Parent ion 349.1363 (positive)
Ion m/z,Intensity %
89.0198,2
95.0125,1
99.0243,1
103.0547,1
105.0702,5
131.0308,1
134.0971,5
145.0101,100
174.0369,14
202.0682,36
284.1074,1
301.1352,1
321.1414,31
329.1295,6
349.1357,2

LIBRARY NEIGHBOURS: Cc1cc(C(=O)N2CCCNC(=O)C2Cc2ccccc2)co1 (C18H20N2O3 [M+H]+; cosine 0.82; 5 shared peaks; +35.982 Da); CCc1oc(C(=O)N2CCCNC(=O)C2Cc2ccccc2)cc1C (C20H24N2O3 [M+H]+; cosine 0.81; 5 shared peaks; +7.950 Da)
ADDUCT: [M+H]+
CANDIDATE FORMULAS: C19H22FO3P (-0.1 ppm), C18H18F2N2O3 (+1.4 ppm), C12H21ClN6O4 (-6.5 ppm), C15H28Cl2F2S (+9.6 ppm); 84 CHNOPSFCl formulas within 10 ppm
FORMULA: C18H18F2N2O3
FRAGMENTS: 321.1414 C17H19F2N2O2+; 202.0682 C9H10F2NO2+; 145.0101 C6H3F2O2+
GROUPS: amide, lactam, benzene ring, furan
SMILES: O=C1NCCCN(C(=O)c2ccc(C(F)F)o2)C1Cc1ccccc1
INSTRUMENT: Bruker timsTOF Pro 2
COLLISION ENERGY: 20/40/60 eV combined
CCS: 175.9
